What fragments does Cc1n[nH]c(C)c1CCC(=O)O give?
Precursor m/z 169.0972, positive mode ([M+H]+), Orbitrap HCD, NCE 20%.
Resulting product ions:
69.0333 54
83.0602 78 C4H7N2+
109.0147 27
109.0757 900 C6H9N2+
123.0915 152 C7H11N2+
127.0500 104
151.0865 34 C8H11N2O+
169.0971 999 C8H13N2O2+
